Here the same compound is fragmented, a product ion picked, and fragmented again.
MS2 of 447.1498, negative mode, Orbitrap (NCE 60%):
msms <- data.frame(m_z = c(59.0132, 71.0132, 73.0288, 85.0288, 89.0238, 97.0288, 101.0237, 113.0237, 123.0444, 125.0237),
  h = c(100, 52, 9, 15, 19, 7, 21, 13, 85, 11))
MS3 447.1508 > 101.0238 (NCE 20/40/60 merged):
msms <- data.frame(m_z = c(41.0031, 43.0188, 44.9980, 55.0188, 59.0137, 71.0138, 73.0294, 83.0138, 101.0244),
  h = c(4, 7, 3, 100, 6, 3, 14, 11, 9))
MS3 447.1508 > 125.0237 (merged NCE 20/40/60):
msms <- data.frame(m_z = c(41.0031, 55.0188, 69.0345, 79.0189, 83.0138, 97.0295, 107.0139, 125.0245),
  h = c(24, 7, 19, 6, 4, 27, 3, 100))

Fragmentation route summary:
C19H27O12- -(C15H22O9)-> C4H5O3-
C19H27O12- -(C13H22O9)-> C6H5O3-
1. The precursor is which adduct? [M-H]-
2. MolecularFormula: C19H28O12
3. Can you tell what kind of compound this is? Organic oxygen compounds / Organooxygen compounds
4. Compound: Orcinol gentiobioside
5. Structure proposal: Cc1cc(O)cc(OC2OC(COC3OC(CO)C(O)C(O)C3O)C(O)C(O)C2O)c1
6. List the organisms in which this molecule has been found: Curculigo orchioides, Curculigo breviscapa
